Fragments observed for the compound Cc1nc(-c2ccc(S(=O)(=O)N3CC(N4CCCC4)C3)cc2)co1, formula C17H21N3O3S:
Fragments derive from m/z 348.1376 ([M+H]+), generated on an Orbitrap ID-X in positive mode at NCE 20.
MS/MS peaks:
```text
84.081 6%
98.096 12%
110.096 21%
222.022 8%
348.137 100%
```
